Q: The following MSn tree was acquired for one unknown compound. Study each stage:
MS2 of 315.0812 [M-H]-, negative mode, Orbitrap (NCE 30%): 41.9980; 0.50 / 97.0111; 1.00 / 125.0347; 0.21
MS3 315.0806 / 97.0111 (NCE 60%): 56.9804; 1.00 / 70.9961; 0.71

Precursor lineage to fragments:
C16H15N2O3S-, minus C11H10N2O3 gives C5H5S-
1. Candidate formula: C16H16N2O3S
2. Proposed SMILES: Cc1csc(C(=O)NCc2ccc(-c3c(C)noc3C)o2)c1
